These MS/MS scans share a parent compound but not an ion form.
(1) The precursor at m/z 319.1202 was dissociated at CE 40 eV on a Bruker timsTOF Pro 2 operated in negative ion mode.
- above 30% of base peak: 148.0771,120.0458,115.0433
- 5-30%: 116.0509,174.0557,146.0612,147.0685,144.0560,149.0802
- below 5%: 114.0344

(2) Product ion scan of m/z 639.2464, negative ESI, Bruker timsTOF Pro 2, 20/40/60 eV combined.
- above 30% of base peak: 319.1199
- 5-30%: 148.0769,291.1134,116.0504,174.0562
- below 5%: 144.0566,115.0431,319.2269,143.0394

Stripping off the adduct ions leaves 320.1275 from 319.1202 as [M-H]-, 320.1268 from 639.2464 as [2M-H]-.
formula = C18H16N4O2
fragments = from the [2M-H]- precursor, 319.1199 C18H15N4O2-; 174.0562 C10H8NO2-; 148.0769 C9H10NO-; 144.0566 C8H6N3-; 116.0504 C8H6N-
smiles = O=C(c1ccc(-n2ccnn2)cc1)N1CCCc2cccc(O)c21
